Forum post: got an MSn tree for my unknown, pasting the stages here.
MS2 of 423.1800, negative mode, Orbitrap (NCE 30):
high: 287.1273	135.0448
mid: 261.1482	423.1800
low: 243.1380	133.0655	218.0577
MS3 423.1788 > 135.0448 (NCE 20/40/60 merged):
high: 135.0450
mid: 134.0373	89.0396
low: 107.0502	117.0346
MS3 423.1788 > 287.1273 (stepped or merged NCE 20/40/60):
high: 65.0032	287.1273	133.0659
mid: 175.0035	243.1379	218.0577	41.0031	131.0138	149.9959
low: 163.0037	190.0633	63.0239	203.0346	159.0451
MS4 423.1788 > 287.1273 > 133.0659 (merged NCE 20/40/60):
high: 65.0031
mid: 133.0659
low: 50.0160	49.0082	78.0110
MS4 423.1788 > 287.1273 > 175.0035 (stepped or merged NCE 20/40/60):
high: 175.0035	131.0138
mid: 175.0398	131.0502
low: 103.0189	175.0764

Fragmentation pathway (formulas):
C25H27O6- -(C17H20O4)-> C8H7O2-
C25H27O6- -(C8H8O2)-> C17H19O4-
Q: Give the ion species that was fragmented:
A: [M-H]-
Q: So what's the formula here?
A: C25H28O6
Q: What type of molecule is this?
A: Flavonoids / Flavans
Q: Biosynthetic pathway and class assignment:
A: Shikimates and Phenylpropanoids > Flavonoids
Q: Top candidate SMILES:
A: CC(C)=CCc1c(O)c(CC=C(C)C)c2c(c1O)C(=O)CC(c1cc(O)cc(O)c1)O2
Q: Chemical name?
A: Monotesone B
